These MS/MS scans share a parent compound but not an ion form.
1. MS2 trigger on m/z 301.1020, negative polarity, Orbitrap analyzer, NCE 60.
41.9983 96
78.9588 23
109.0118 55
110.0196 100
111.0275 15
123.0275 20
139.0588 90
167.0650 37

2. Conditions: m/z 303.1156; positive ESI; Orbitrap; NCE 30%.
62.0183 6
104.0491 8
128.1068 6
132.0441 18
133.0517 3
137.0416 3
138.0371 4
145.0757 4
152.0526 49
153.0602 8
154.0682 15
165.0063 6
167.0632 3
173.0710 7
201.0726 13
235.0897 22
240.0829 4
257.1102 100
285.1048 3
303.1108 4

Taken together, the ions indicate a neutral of 302.1093 from 301.1020 as [M-H]-; 302.1083 from 303.1156 as [M+H]+.
- MolecularFormula: C16H18N2O2S
- Identify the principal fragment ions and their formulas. from the [M-H]- precursor, 167.0650 C8H11N2S-, 123.0275 C7H7S-, 110.0196 C6H6S-, 109.0118 C6H5S-, 41.9983 CNO-
- SMILES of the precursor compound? CCc1ccc(C(C)=NNC(=O)C(O)c2ccccc2)s1
